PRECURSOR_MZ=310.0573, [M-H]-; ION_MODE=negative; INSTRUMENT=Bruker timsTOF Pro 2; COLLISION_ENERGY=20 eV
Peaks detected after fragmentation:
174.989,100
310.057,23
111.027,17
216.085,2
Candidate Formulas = C14H17NO3S2 (-1.3 ppm), C12H11F2N5OS (-2.1 ppm), C10H14FNO9 (-2.2 ppm), C8H13F4NO7 (+5.7 ppm); 56 CHNOPSFCl formulas within 10 ppm
Formula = C14H17NO3S2
Groups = alcohol; sulfonamide; benzene ring; thiophene
Smiles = c1cccc(C(CO)NS(=O)(=O)c2cc(C)sc2C)c1
